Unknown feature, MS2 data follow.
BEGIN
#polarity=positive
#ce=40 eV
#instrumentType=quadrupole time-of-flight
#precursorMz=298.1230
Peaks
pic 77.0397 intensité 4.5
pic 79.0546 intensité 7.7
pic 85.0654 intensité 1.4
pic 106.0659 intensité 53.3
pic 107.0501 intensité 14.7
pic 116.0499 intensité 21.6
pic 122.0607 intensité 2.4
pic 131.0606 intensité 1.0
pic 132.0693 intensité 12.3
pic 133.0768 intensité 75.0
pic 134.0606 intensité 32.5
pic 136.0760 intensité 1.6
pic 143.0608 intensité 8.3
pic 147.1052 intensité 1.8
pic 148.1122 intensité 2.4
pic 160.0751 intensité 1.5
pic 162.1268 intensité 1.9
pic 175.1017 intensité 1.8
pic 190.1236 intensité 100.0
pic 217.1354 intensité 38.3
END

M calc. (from [M+H]+): 298.1230 - 1.0073 = 297.1157 Da
Of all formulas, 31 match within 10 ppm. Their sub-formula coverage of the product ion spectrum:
C13H19N3O3S +3.4 ppm, 100%
C15H20ClNO3 +8.6 ppm, 90%
C8H17F2N7OS -8.8 ppm, 86%
C14H20NO4P +9.2 ppm, 90%
For C13H19N3O3S, m/z 217.1354 corresponds to C13H17N2O+; C15H20ClNO3 offers no such fragment.
Most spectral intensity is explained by C13H19N3O3S; it sits at +3.4 ppm with RDBE 6.
Peak-by-peak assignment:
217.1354 C13H17N2O+, loss of H3NO2S
190.1236 C12H16NO+, loss of CH4N2O2S
134.0606 C8H8NO+, loss of C5H12N2O2S
133.0768 C8H9N2+, loss of C5H11NO3S
132.0693 C8H8N2+, loss of C5H12NO3S
116.0499 C8H6N+, loss of C5H14N2O3S
106.0659 C7H8N+, loss of C6H12N2O3S
Proposed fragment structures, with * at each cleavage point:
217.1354 *N1CCc2ccc(NC(=O)C(C)(C)C)cc21
190.1236 *Cc1ccc(NC(=O)C(C)(C)C)cc1*
133.0768 *Nc1ccc2c(c1)N(*)CC2
132.0693 *Nc1ccc2c(c1)N(*)CC2
Formula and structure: C13H19N3O3S; c1c(NC(=O)C(C)(C)C)ccc2c1N(S(N)(=O)=O)CC2
